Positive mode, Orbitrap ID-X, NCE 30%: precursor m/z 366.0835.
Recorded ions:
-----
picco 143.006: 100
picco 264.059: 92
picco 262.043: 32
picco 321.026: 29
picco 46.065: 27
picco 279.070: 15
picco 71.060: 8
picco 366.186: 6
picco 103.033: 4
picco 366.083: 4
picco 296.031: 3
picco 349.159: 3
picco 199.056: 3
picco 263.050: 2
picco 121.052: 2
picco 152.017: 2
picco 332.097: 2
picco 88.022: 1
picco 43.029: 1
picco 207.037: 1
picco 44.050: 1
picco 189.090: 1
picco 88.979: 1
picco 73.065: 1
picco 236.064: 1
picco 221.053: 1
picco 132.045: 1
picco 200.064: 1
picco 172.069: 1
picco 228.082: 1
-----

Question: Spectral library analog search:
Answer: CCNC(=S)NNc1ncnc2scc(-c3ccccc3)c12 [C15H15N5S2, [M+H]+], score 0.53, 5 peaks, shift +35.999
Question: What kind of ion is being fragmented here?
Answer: [M+H]+
Question: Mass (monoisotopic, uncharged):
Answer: 365.0765
Question: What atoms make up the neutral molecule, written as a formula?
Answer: C17H17ClFN3OS
Question: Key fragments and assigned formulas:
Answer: 321.026 C15H11ClFN2OS+, 264.059 C14H12ClFNO+, 262.043 C14H10ClFNO+, 143.006 C7H5ClF+, 46.065 C2H8N+
Question: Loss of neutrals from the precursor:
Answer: C2H7N (dimethylamine or ethylamine) to 321.026
Question: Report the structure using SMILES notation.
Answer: CCNC(=S)NN=Cc1cccc(OCc2c(F)cccc2Cl)c1
